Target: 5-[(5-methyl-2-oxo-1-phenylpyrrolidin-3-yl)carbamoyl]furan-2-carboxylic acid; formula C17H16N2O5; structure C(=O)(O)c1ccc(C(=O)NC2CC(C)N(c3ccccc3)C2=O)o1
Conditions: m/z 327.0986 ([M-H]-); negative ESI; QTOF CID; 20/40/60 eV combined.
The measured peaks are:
92.050 104 (C6H6N-); 120.044 87; 136.075 60; 159.094 65 (C10H11N2-); 215.082 292 (C12H11N2O2-); 241.098 269 (C14H13N2O2-); 255.115 104 (C15H15N2O2-); 283.109 999 (C16H15N2O3-)
CCS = 187.8
